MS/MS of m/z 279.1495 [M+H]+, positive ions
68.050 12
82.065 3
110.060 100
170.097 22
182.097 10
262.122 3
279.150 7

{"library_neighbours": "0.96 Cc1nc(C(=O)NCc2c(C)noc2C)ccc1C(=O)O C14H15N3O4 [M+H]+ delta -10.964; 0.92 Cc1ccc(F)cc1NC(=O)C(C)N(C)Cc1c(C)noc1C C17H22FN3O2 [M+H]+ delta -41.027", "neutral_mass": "278.1419", "candidate_formulas": "C18H18N2O (+1.1 ppm), C15H19FN2O2 (-3.0 ppm), C10H22N4O3S (+3.5 ppm), C8H19FN8S (-5.5 ppm), C12H23ClN2O3 (+9.0 ppm); 16 CHNOPSFCl formulas within 10 ppm", "formula": "C18H18N2O", "precursor_ion": "C18H19N2O+", "groups": "aniline nitrogen, benzene ring", "smiles": "c1cccc(NCc2c(C)noc2C)c1-c1ccccc1", "name": "N-[(3,5-dimethyl-1,2-oxazol-4-yl)methyl]-[1,1'-biphenyl]-2-amine", "instrument": "Bruker timsTOF Pro 2", "collision_energy": "20 eV", "ccs": "161.4"}
